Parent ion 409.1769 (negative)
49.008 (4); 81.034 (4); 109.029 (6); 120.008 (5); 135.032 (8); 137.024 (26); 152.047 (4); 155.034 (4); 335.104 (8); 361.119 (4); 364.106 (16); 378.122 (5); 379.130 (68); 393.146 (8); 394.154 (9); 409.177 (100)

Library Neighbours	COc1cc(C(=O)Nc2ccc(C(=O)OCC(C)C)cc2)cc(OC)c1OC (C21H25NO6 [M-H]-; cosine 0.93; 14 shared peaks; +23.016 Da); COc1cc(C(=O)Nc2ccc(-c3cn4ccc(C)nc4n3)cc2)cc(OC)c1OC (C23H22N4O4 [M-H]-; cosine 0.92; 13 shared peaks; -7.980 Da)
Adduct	[M-H]-
Neutral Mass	410.1842
Formula	C23H26N2O5
Smiles	c1c(C(=O)Nc2ccc3c(c2)N(C(=O)C2CC2)CCC3)cc(OC)c(OC)c1OC
Instrument	Orbitrap ID-X
Collision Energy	stepped or merged NCE 20/45/60
